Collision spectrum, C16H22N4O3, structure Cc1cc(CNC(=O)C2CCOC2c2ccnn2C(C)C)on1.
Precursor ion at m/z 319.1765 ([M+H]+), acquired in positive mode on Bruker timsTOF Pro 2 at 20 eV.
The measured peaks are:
strong (>30%): 139.0871 165.0664 277.1299 319.1772
medium (5-30%): 111.0921 113.0714 121.0763 139.0511 181.1339 191.0932 209.0921
weak (<5%): 69.0335 123.0559 147.0554 207.1129 259.1186
Ion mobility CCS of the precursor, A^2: 169.3
